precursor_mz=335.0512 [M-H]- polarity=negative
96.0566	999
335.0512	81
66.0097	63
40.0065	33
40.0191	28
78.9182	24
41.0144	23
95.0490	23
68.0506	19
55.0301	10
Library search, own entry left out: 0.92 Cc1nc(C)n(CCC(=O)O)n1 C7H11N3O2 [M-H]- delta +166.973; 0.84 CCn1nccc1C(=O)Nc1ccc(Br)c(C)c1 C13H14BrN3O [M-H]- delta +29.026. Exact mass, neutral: 336.0586. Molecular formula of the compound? C14H17BrN4O. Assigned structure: c1(C(=O)NCC(C)n2nc(C)nc2C)cccc(Br)c1. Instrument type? Orbitrap ID-X, MSn scans merged into one pseudo-MS2. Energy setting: merged NCE 20/30/40/60.
